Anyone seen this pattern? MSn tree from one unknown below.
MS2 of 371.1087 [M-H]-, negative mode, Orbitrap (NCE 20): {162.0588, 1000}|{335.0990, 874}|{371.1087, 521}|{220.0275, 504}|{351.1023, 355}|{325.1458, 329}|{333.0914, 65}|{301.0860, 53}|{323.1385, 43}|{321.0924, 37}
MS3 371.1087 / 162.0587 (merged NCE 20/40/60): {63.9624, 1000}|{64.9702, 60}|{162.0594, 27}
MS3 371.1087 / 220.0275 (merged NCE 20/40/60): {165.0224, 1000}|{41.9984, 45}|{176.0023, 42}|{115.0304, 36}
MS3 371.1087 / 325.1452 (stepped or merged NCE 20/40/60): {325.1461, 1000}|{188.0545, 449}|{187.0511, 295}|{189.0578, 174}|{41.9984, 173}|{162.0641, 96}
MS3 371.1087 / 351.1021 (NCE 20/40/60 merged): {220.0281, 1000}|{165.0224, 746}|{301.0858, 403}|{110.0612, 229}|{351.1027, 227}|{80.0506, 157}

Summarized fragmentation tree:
C16H18ClF2N4O2-, minus C6H11F2NO gives C10H7ClN3O-
C16H18ClF2N4O2-, minus FH gives C16H17ClFN4O2-
{"formula": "C16H19ClF2N4O2", "smiles": "Cn1c(CNC(=O)N2CCC(F)(F)C(CO)C2)nc2cccc(Cl)c21"}
